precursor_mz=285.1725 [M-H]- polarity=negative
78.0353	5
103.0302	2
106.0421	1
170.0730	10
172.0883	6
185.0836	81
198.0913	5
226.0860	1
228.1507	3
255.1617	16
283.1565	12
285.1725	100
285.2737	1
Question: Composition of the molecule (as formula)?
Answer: C16H22N4O
Question: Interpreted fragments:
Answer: 255.1617 C15H19N4-, 185.0836 C10H9N4-, 170.0730 C10H8N3-
Question: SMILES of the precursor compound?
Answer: Cc1cc(NC(CO)CC(C)C)nc(-c2ccncc2)n1
Question: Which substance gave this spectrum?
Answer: 4-methyl-2-{[6-methyl-2-(pyridin-4-yl)pyrimidin-4-yl]amino}pentan-1-ol
Question: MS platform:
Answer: Bruker timsTOF Pro 2
Question: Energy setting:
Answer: 20/40/60 eV combined
Question: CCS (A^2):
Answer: 173.7
